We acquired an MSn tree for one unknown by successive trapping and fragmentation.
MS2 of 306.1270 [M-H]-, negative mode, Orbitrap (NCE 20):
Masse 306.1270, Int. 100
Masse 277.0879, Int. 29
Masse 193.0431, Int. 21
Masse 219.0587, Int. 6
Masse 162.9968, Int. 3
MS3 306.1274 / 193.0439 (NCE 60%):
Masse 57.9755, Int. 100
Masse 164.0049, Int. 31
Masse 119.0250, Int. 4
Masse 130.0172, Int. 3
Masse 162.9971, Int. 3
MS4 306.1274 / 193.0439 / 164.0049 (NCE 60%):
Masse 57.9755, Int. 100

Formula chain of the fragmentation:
C15H20N3O2S-, minus C6H11NO gives C9H9N2OS-, minus C2H5 gives C7H4N2OS-
Neutral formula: C15H21N3O2S. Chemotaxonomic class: Benzimidazoles. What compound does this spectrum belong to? Fabomotizole. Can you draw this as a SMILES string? CCOc1ccc2nc(SCCN3CCOCC3)[nH]c2c1.
